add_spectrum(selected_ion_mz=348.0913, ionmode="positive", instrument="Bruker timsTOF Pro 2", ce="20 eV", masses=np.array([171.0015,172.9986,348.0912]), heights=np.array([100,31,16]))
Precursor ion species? [M+H]+. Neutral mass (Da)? 347.0837. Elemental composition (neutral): C17H15ClFN3O2. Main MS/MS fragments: 171.0015 C8H5ClFO+. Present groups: amide, benzene ring, furan, pyrazole, aryl fluoride, aryl chloride. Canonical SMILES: Cc1ccc(-c2n[nH]c(NC(=O)c3ccc(C)c(Cl)c3F)c2C)o1. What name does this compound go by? 3-chloro-2-fluoro-4-methyl-N-[4-methyl-3-(5-methylfuran-2-yl)-1H-pyrazol-5-yl]benzamide.
